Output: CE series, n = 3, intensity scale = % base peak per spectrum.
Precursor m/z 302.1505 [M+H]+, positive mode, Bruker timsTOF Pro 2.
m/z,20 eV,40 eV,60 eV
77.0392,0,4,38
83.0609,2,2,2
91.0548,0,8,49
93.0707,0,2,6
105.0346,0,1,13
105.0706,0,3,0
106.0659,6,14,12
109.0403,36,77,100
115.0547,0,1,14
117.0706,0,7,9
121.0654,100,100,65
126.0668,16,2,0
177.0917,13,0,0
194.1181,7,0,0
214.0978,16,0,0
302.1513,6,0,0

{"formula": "C16H19N3O3", "smiles": "COC(=O)C(C)C(NC(=O)c1cn[nH]c1C)c1ccccc1"}
